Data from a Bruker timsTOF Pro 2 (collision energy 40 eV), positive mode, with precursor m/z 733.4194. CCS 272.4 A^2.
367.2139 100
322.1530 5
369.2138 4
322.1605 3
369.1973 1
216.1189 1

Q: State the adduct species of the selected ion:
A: [2M+H]+
Q: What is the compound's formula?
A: C21H26N4O2
Q: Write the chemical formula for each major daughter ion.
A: 367.2139 C21H27N4O2+
